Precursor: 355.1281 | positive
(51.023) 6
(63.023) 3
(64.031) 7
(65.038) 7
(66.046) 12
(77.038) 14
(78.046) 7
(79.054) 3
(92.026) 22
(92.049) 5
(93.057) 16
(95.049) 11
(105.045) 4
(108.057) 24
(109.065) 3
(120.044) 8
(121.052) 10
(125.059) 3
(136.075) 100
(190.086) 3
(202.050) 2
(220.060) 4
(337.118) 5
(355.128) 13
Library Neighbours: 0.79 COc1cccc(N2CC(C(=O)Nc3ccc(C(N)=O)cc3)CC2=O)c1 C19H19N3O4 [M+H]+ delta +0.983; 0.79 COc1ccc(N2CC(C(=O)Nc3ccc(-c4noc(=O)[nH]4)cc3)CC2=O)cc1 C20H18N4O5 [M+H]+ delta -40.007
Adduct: [M+H]+
Formula: C19H18N2O5
Precursor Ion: C19H19N2O5+
Smiles: COc1cccc(N2CC(C(=O)Nc3cccc(C(=O)O)c3)CC2=O)c1
Instrument: Orbitrap ID-X, MSn scans merged into one pseudo-MS2
Collision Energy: merged NCE 20/30/40/60
